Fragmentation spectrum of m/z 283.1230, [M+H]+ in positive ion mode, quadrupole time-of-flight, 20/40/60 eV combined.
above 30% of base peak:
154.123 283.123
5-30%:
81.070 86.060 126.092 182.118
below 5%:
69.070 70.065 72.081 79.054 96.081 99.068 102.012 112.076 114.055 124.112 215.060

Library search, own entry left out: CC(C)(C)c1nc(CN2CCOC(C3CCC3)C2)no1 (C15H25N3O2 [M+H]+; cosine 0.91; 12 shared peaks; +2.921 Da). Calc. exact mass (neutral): 282.1150. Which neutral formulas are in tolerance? C9H19FN4O3S (-1.7 ppm), C12H18N4O2S (+2.4 ppm), C13H19N2O3P (+8.5 ppm); 25 CHNOPSFCl formulas within 10 ppm. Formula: C12H18N4O2S. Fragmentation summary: 182.118 C10H16NO2+; 154.123 C9H16NO+; 126.092 C7H12NO+; 86.060 C4H8NO+; 81.070 C6H9+; 79.054 C6H7+; 70.065 C4H8N+. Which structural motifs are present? amide, tertiary amine, morpholine. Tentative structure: c1(NC(=O)CN2CCOC(C3CCC3)C2)nncs1. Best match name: 2-(2-cyclobutylmorpholin-4-yl)-N-(1,3,4-thiadiazol-2-yl)acetamide.
